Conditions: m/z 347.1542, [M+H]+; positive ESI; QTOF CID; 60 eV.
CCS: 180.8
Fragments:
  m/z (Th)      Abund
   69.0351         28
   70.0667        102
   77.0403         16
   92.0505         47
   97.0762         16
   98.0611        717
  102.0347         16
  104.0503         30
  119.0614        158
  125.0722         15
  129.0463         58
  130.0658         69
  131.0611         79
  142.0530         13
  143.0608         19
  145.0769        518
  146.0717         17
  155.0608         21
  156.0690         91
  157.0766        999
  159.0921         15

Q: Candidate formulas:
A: C17H22N4O2S (+1.7 ppm), C9H26N6O4S2 (+3.5 ppm), C24H23Cl (-5.5 ppm), C21H24ClFO (-8.8 ppm), C9H23FN6O5S (+10.0 ppm); 70 CHNOPSFCl formulas within 10 ppm
Q: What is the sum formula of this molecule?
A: C17H22N4O2S
Q: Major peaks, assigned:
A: 157.0766 C10H9N2+; 145.0769 C9H9N2+; 98.0611 C5H8NO+
Q: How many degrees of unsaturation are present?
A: 9
Q: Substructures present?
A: amide; lactam; thioether; benzene ring; imidazole
Q: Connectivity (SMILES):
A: CSCCC(NC(=O)CN1CCCC1=O)c1nc2ccccc2[nH]1
